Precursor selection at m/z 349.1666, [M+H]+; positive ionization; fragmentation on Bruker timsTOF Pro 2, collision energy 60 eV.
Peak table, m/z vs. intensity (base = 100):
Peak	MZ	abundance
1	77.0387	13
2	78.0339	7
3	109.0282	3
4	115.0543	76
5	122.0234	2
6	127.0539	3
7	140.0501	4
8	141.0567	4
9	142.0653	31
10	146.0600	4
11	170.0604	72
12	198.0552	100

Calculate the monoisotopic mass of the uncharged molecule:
348.1586
Precursor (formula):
C20H21N4O2+
Main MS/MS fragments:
198.0552 C12H8NO2+, 170.0604 C11H8NO+, 142.0653 C10H8N+, 78.0339 C5H4N+, 77.0387 C6H5+
Deduce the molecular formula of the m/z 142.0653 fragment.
C10H8N+
Q: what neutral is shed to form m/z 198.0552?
C8H13N3
Which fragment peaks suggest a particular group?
77.0387 = phenyl
Molecular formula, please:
C20H20N4O2
Equivalents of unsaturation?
13
Which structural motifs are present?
amide; benzene ring; pyridine; piperidine; pyrazole
Best-matching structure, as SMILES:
O=C(c1cccnc1Oc1ccccc1)N1CCCC(n2cccn2)C1
